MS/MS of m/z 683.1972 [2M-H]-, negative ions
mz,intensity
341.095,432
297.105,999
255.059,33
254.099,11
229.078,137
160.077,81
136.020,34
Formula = C18H15FN2O4
Fragments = 297.105 C17H14FN2O2-, 229.078 C13H10FN2O-, 160.077 C10H10NO-, 136.020 C7H3FNO-
Smiles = O=C(Nc1cccc(F)c1)c1cccc(NC(=O)C2CC2C(=O)O)c1
Name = 2-({3-[(3-fluorophenyl)carbamoyl]phenyl}carbamoyl)cyclopropane-1-carboxylic acid
Instrument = Bruker timsTOF Pro 2
Collision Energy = 60 eV
Ccs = 260.8
